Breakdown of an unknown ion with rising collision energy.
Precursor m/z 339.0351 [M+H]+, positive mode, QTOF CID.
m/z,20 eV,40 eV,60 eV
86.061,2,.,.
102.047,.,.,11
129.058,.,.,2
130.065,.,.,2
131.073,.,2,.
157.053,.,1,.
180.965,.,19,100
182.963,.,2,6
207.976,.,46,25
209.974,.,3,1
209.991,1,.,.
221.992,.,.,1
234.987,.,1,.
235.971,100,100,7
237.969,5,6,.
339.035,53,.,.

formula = C14H15BrN2O3
smiles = O=C(NC1COCC1O)c1cc2c(C)ccc(Br)c2[nH]1
